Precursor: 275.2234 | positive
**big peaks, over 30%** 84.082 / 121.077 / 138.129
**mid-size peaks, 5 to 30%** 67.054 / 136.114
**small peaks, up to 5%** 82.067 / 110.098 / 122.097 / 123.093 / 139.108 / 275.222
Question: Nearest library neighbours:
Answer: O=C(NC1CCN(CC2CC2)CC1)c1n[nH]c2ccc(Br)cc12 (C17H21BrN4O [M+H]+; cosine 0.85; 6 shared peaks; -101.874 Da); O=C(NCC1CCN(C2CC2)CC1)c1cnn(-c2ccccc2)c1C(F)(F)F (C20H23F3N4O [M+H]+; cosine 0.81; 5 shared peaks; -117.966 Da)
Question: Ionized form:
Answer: [M+H]+
Question: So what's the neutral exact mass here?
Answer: 274.2157
Question: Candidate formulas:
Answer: C16H26N4 (+1.4 ppm), C13H27FN4O (-2.8 ppm), C15H30O4 (+6.3 ppm); 4 CHNOPSFCl formulas within 10 ppm
Question: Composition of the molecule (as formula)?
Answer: C16H26N4
Question: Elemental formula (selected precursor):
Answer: C16H27N4+
Question: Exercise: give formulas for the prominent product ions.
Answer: 138.129 C9H16N+; 136.114 C9H14N+; 121.077 C7H9N2+; 110.098 C7H12N+; 84.082 C5H10N+; 67.054 C5H7+
Question: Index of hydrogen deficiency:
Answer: 6
Question: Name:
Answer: N-[1-(cyclopropylmethyl)piperidin-4-yl]-2-ethyl-6-methylpyrimidin-4-amine
Question: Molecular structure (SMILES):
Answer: CCc1nc(C)cc(NC2CCN(CC3CC3)CC2)n1
Question: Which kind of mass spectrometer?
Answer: Bruker timsTOF Pro 2
Question: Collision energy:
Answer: 40 eV
Question: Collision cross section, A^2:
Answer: 166.3
